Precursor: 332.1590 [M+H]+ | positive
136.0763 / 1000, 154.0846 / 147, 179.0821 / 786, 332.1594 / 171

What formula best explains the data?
C15H20F3N3O2
Assign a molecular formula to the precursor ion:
C15H21F3N3O2+
Propose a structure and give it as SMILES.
Cc1ccc(CNC(=O)N2CCCC(C(F)(F)F)C2)c(=O)n1C
Instrument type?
Bruker timsTOF Pro 2
CE:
20 eV
Collision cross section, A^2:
171.5
